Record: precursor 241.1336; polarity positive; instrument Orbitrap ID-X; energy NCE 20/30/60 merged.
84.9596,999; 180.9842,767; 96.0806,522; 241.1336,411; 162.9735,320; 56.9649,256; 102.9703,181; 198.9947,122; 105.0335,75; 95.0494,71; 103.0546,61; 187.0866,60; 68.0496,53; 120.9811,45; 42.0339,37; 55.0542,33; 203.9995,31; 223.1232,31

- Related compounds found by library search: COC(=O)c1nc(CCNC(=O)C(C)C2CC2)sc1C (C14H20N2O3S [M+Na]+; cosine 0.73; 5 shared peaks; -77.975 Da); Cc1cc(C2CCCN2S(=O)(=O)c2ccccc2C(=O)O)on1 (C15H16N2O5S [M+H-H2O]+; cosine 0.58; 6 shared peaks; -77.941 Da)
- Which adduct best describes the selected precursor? [M+H-H2O]+
- Monoisotopic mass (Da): 258.1368
- Formula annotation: C15H18N2O2
- SMILES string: OC1CCN(Cc2cc(-c3ccccc3)on2)CC1
